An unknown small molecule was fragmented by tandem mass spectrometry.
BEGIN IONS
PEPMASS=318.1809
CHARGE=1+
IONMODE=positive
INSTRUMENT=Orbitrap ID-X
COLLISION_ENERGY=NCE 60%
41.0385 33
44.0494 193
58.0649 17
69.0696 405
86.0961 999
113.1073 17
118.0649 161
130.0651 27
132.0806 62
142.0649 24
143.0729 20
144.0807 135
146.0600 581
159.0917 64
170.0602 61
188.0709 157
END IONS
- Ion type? [M+H]+
- What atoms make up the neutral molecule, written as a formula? C17H23N3O3
- Proper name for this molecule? isoleucyltryptophan
- Output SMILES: CCC(C)C(N)C(=O)NC(Cc1c[nH]c2ccccc12)C(=O)O
